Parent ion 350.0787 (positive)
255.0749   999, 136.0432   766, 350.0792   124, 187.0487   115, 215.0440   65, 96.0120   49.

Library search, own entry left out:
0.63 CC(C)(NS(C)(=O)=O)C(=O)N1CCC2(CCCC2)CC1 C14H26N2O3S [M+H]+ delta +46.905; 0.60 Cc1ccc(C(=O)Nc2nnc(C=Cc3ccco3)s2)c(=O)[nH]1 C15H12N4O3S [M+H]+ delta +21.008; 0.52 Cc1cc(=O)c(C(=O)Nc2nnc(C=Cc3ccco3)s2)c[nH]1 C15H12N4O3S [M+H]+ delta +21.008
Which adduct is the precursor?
[M+H]+
Candidate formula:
C13H14F3N3O3S
Structure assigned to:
N-(2-{3-[3-(trifluoromethyl)phenyl]-1,2,4-oxadiazol-5-yl}propan-2-yl)methanesulfonamide
Resolved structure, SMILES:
CC(C)(NS(C)(=O)=O)c1nc(-c2cccc(C(F)(F)F)c2)no1
Instrument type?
Bruker timsTOF Pro 2
CE:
20 eV
Collision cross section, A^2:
174.1
